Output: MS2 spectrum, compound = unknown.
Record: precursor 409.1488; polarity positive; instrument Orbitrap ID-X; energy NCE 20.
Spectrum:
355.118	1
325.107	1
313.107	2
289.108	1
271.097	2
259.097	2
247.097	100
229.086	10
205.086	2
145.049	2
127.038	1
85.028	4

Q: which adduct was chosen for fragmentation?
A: [M+H]+
Q: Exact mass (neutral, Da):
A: 408.1420
Q: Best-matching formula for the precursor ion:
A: C20H25O9+
Q: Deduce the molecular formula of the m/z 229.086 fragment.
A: C14H13O3+
Q: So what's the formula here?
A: C20H24O9
Q: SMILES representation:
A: C1(O)C(Oc2cc(OC)cc3cc(C)c(C(C)=O)c(O)c23)OC(CO)C(O)C1O
Q: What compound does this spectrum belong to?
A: Torachrysone 8-O-Glucoside
